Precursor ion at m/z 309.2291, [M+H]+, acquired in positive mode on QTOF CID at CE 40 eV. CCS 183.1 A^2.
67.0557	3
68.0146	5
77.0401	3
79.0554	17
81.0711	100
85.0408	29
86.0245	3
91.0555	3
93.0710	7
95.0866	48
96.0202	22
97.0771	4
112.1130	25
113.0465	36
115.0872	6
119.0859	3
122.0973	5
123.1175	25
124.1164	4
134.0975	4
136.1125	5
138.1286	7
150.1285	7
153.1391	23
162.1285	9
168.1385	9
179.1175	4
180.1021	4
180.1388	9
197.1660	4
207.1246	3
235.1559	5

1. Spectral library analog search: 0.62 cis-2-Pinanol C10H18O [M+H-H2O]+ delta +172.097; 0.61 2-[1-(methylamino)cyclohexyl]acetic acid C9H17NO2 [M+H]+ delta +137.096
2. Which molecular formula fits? C16H28N4O2
3. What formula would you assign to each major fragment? 168.1385 C10H18NO+, 123.1175 C9H15+, 113.0465 C3H5N4O+, 112.1130 C7H14N+, 96.0202 C3H2N3O+, 95.0866 C7H11+, 81.0711 C6H9+, 79.0554 C6H7+
4. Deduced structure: CC(C)(C)n1cc(C(=O)NC(CCO)C2CCCCC2)nn1
